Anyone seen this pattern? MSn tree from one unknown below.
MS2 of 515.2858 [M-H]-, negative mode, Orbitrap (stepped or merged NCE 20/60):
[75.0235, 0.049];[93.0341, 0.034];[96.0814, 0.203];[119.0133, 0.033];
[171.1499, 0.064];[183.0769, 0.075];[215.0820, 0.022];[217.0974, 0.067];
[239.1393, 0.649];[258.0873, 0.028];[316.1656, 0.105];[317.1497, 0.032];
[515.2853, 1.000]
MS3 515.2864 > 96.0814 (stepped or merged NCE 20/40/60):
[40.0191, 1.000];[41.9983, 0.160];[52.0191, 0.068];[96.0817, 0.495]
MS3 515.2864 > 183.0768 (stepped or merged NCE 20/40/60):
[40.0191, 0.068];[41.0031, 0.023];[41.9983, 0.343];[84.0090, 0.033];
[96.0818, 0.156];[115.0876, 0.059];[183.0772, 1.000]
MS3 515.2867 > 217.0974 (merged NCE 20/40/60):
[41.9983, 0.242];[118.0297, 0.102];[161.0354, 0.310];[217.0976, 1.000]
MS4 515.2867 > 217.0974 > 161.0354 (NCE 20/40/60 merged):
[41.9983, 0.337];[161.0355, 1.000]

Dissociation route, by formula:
C27H39N4O6- -(C21H29N3O6)-> C6H10N-
C27H39N4O6- -(C19H28N2O3)-> C8H11N2O3-
C27H39N4O6- -(C15H26N2O4)-> C12H13N2O2- -(C4H8)-> C8H5N2O2-
Anyone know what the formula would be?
C27H40N4O6
Structure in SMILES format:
O=C1N(CCCC)C(=O)C(C=CC=C2C(=O)N(CCCC)C(=O)N(CCCC)C2=O)C(=O)N1CCCC
Compound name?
DiBAC4(3)
